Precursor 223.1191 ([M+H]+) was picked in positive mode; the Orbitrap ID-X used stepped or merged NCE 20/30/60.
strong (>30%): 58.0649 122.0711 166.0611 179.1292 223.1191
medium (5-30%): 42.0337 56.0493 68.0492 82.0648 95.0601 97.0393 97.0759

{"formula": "C10H14N4O2", "groups": "carboxylic acid, tertiary amine, aniline nitrogen, piperazine", "smiles": "C1CN(c2cnc(C(=O)O)cn2)CCN1C"}
